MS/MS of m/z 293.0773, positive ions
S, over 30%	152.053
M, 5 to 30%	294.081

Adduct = [M+H]+
Candidate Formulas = C14H16N2OS2 (-1.3 ppm), C8H13ClF4N4O (-4.7 ppm), C12H21O2PS2 (-7.0 ppm), C10H17Cl2F3N2 (-7.1 ppm); 58 CHNOPSFCl formulas within 10 ppm
Formula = C14H16N2OS2
Fragments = 152.053 C8H10NS+
Smiles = C1CCC(NC(=O)Cc2cccs2)(c2nccs2)C1
Instrument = Bruker timsTOF Pro 2
Collision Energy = 20 eV
Ccs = 244.2
